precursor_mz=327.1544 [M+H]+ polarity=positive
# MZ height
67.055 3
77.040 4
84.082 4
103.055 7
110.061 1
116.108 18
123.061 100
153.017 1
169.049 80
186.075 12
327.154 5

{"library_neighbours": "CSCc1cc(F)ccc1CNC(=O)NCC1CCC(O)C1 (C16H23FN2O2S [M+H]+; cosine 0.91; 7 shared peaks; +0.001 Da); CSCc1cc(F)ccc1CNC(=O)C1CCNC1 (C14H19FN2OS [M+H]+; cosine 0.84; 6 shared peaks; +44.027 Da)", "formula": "C16H23FN2O2S", "groups": "methoxy; urea; thioether; benzene ring; aryl fluoride", "smiles": "C(=O)(NCc1ccc(F)cc1CSC)NC1CCC(OC)C1", "instrument": "Bruker timsTOF Pro 2", "collision_energy": "20/40/60 eV combined", "ccs": "173.7"}
